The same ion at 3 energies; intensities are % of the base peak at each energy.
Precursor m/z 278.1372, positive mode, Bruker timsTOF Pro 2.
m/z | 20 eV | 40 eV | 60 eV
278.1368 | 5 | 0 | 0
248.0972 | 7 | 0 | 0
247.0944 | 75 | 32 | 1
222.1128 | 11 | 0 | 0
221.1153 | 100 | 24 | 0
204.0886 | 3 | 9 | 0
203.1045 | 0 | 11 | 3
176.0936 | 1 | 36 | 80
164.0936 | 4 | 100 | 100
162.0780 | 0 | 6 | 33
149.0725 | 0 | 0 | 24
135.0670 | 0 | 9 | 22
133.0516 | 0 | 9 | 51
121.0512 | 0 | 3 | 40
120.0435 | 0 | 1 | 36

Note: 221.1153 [C9H13N6O+] is the top peak at low CE, replaced by 164.0936 [C7H10N5+] once the energy is high.
{"adduct": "[M+H]+", "fragments": "247.0944 C10H11N6O2+; 221.1153 C9H13N6O+; 203.1045 C9H11N6+; 176.0936 C8H10N5+; 164.0936 C7H10N5+; 162.0780 C7H8N5+; 135.0670 C6H7N4+; 133.0516 C6H5N4+", "formula": "C11H15N7O2", "smiles": "C(C(=O)NC(=O)NC)n1cnc2c(N(C)C)ncnc21"}
